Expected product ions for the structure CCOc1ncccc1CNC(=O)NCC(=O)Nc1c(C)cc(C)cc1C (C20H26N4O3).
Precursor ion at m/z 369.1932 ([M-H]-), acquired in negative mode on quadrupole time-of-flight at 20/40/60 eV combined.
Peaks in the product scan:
#Product m/z,Abundance,Ion
134.098,26,C9H12N-
144.081,6,C10H10N-
157.088,2,
173.109,20,C11H13N2-
191.119,100,C11H15N2O-
234.089,15,C11H12N3O3-
